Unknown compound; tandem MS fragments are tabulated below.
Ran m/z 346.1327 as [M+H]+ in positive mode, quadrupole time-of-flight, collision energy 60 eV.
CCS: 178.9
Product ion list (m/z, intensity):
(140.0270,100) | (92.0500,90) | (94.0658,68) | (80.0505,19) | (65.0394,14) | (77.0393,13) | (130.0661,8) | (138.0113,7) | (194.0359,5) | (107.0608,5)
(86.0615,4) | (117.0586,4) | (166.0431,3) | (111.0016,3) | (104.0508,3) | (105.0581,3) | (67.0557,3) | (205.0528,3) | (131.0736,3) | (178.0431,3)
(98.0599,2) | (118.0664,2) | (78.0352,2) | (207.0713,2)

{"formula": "C18H20ClN3O2", "smiles": "O=C1C(N(CCO)Cc2cccnc2)CCN1c1ccccc1Cl"}
